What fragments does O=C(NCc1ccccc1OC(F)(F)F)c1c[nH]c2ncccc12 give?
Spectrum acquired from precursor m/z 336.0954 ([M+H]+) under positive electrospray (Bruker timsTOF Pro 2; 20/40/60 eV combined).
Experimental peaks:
#;MZ;relative abundance;assignment
1;83.0301;0.04;
2;92.0499;0.04;C6H6N+
3;109.0453;0.21;
4;118.0531;0.08;
5;119.0609;0.39;C7H7N2+
6;147.0559;0.13;
7;336.0969;1.00;C16H13F3N3O2+
